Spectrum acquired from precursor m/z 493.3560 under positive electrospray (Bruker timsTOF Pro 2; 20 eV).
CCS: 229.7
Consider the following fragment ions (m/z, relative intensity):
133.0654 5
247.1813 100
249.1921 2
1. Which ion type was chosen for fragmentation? [2M+H]+
2. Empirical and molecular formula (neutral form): C15H22N2O
3. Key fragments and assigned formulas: 247.1813 C15H23N2O+, 133.0654 C9H9O+
4. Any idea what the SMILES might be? CNCC1CCN(C(=O)c2ccc(C)cc2C)C1
